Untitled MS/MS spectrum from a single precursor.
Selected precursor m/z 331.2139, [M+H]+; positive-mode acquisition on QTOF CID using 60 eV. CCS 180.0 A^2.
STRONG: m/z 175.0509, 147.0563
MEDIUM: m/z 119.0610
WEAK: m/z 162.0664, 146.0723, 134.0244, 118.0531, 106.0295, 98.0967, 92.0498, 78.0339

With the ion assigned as [M+H]+, the free molecule has mass 331.2139 - 1.0073 = 330.2066.
Accurate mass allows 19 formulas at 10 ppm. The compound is C18H26N4O2 (+3.2 ppm, 8 rings plus double bonds).
Annotated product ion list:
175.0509 C9H7N2O2+, loss of C9H20N2
147.0563 C8H7N2O+, loss of C10H20N2O
119.0610 C7H7N2+, loss of C11H20N2O2
Output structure O=C(NCC(C)CN1CCCCC1)c1cn(C)nc1-c1ccoc1, formula C18H26N4O2.
